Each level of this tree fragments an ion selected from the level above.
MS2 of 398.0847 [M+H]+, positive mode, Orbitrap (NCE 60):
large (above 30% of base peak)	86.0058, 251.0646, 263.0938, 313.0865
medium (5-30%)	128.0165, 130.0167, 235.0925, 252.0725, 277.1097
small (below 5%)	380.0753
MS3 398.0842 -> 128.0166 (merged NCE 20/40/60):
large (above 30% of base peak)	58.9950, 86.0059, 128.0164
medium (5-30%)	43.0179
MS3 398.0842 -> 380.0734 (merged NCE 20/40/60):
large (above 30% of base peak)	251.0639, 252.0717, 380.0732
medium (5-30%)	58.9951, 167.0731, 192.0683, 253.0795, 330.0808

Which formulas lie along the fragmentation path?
C19H17ClN5OS+ -(C14H11ClN4)-> C5H6NOS+
C19H17ClN5OS+ -(H2O)-> C19H15ClN5S+
{"formula": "C19H16ClN5OS", "class": "Organonitrogen compounds / Amines", "smiles": "CC(O)(C#Cc1ccc2c(c1)N(c1nc(N)ncc1Cl)CC2)c1nccs1"}
